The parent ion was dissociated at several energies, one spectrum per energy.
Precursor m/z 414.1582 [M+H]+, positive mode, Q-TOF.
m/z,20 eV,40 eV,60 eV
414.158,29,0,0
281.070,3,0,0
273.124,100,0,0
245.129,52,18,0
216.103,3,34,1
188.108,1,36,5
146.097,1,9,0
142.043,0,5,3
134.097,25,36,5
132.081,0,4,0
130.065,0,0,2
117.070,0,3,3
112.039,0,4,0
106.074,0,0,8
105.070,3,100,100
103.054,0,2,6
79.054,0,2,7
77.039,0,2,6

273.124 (C15H17N2O3+) dominates at low energy and 105.070 (C8H9+) at high energy.
fragments	273.124 C15H17N2O3+, 245.129 C14H17N2O2+, 216.103 C13H14NO2+, 188.108 C12H14NO+, 134.097 C9H12N+, 105.070 C8H9+
formula	C22H24ClN3O3
smiles	O=C(CNC(=O)C1CC(=O)N(CCc2ccccc2)C1)Nc1cccc(Cl)c1C
name	N-(3-chloro-2-methylphenyl)-2-{[5-oxo-1-(2-phenylethyl)pyrrolidin-3-yl]formamido}acetamide
